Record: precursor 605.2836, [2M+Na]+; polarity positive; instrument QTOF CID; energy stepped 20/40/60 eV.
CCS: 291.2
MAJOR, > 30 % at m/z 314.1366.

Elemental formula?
C16H21NO4
What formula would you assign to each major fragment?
314.1366 C16H21NNaO4+
